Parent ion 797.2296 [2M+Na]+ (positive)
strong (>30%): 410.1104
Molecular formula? C20H16F3N3O2
Unsaturation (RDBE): 13
Instrument: Bruker timsTOF Pro 2
CE: 40 eV
CCS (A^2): 267.8
